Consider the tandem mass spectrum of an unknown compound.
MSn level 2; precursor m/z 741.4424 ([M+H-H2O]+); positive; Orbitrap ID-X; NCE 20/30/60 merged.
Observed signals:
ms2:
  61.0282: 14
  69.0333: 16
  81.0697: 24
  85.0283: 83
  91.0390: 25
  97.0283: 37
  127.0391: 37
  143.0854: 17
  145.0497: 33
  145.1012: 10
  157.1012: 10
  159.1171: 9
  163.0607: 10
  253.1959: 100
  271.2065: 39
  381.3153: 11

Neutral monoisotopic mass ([M+H-H2O]+): 741.4424 + 17.0033 = 758.4457 Da
Candidates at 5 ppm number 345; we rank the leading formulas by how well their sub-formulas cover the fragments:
C35H63ClN8O8 -0.1 ppm, 100%
C34H63N8O9P +0.2 ppm, 100%
C42H69Cl2FO6 +0.2 ppm, 100%
C39H66O14 +0.6 ppm, 100%
C40H70O9S2 -0.6 ppm, 100%
Tied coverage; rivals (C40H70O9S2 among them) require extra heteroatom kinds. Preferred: C39H66O14, +0.6 ppm, RDBE 7.
Breaking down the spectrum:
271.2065 C19H27O+, loss of C20H38O12
253.1959 C19H25+, loss of C20H40O13
145.0497 C6H9O4+, loss of C33H56O9
143.0854 C11H11+, loss of C28H54O13
127.0391 C6H7O3+, loss of C33H58O10
97.0283 C5H5O2+, loss of C34H60O11
91.0390 C3H7O3+, loss of C36H58O10
85.0283 C4H5O2+, loss of C35H60O11
81.0697 C6H9+, loss of C33H56O13
Output: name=Anemarrhenasaponin I; formula=C39H66O14; smiles=CC(C)CCC1(O)OC2C(O)C3C4CCC5CC(OC6OC(CO)C(O)C(O)C6OC6OC(CO)C(O)C(O)C6O)CCC5(C)C4CCC3(C)C2C1C
Most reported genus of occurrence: Anemarrhena
